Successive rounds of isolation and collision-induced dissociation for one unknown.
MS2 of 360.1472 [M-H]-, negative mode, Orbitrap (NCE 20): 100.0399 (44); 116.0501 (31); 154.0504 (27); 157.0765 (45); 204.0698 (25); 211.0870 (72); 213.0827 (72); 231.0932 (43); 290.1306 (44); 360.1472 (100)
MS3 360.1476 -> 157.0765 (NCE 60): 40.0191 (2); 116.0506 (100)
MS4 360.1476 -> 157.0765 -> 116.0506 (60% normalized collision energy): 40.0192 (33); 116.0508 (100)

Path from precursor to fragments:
C17H19FN5O3- -(C7H10FN3O3)-> C10H9N2- -(C2H3N)-> C8H6N-
formula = C17H20FN5O3
smiles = c1(F)ccccc1Cn1nnc(NC(=O)C2CC(O)CN2C(C)=O)c1C
